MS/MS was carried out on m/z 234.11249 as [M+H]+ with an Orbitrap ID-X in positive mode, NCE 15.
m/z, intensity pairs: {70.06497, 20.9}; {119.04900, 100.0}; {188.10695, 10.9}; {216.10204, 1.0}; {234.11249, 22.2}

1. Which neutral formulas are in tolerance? C13H15NO3 (+0.1 ppm), C11H17F2NS (+1.0 ppm), C8H16ClN5O (+3.8 ppm), C7H16N5O2P (+4.5 ppm); 6 CHNOPSFCl formulas within 5 ppm
2. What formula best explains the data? C13H15NO3
3. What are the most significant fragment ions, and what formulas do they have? 188.10695 C12H14NO+; 119.04900 C8H7O+; 70.06497 C4H8N+
4. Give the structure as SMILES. Cc1cccc(C(=O)N2CCCC2C(=O)O)c1
